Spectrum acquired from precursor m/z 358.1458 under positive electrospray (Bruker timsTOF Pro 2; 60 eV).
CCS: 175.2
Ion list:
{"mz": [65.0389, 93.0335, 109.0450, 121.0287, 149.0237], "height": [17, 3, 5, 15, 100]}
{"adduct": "[M+H]+", "formula": "C20H20FNO4", "smiles": "O=C(c1cccc2c1OCO2)N1CCC(CO)(Cc2ccc(F)cc2)C1"}
